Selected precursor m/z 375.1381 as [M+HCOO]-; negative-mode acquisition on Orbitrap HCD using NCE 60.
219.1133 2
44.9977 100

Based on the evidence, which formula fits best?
C18H22N2O2S
Structural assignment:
CN(C)c1cccc(C(=O)NCC2(O)CCCc3sccc32)c1
